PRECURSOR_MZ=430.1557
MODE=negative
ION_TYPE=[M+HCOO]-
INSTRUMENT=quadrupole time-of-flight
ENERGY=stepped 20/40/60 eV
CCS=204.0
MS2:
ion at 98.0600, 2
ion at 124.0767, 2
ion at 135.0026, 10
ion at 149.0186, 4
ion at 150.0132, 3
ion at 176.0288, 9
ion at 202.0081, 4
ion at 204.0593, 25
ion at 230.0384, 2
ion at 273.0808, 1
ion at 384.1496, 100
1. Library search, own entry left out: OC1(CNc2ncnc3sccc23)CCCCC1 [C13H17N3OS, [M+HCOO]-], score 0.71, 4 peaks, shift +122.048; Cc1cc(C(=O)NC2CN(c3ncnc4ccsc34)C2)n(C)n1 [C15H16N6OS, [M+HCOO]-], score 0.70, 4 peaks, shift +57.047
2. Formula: C19H23N5O2S
3. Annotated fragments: 384.1496 C19H22N5O2S-, 204.0593 C10H10N3S-, 202.0081 C9H4N3OS-, 176.0288 C8H6N3S-, 150.0132 C6H4N3S-, 149.0186 C7H5N2S-, 135.0026 C6H3N2S-
4. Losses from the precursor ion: CH2O2 (formic acid from the adduct) to 384.1496
5. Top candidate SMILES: C1C(NC(=O)C2CCC2)CN1C(=O)C1CCCN1c1ncnc2sccc12
6. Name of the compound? N-[1-(1-{thieno[2,3-d]pyrimidin-4-yl}pyrrolidine-2-carbonyl)azetidin-3-yl]cyclobutanecarboxamide
